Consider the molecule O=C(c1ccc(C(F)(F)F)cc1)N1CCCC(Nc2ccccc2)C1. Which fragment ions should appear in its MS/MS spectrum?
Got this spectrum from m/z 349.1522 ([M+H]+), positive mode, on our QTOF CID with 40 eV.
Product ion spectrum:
145.026/8  173.021/100  202.048/3  256.095/8
CCS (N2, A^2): 182.7
